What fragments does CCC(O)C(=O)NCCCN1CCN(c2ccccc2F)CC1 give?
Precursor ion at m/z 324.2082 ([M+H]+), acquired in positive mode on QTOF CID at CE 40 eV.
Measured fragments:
# Ion m/z	rel_int
86.0612	81.1
116.0690	100.0
144.1015	71.2
221.1463	56.8
